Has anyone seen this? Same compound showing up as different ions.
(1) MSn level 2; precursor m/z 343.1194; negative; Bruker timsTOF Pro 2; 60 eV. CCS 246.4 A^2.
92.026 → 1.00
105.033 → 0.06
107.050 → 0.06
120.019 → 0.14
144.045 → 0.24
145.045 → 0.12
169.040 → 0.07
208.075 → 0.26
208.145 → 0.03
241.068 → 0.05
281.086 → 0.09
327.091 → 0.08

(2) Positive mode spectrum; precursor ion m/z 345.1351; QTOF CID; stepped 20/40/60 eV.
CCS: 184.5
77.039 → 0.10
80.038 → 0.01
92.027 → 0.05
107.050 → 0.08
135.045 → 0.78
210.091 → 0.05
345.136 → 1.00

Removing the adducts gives 344.1267 from 343.1194 as [M-H]-; 344.1278 from 345.1351 as [M+H]+.
Q: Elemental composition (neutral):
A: C20H16N4O2
Q: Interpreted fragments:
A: from the [M-H]- precursor, 327.091 C19H11N4O2-, 107.050 C7H7O-, 105.033 C7H5O-
Q: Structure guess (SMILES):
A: c1ccn2c(NC(=O)c3ccc(OC)cc3)c(-c3ccccc3)nc2n1
